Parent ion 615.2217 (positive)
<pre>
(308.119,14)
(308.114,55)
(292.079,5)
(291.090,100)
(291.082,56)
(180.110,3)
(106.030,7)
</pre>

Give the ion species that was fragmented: [2M+H]+. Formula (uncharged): C16H13N5O2. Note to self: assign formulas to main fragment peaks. 308.114 C16H14N5O2+, 106.030 C6H4NO+. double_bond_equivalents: 13. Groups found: amide, benzene ring, pyridine, pyrazole. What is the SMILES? NC(=O)c1ccn(-c2ccc(NC(=O)c3ccncc3)cc2)n1. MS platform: Bruker timsTOF Pro 2. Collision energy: stepped 20/40/60 eV.
